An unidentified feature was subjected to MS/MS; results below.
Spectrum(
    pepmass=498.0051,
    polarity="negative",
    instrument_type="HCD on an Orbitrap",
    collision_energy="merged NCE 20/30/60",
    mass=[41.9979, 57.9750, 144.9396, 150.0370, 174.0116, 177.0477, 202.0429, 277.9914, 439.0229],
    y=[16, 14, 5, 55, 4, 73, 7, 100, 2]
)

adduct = [M-H]-
formula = C21H18BrN5OS2
smiles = N#Cc1c(NC(=S)NC(=O)c2ccc(Cn3cc(Br)cn3)cc2)sc2c1CCCC2
